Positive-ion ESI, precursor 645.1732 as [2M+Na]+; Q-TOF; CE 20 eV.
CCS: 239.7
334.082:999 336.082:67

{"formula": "C15H18ClNO4", "precursor_ion": "C30H36Cl2N2NaO8+"}
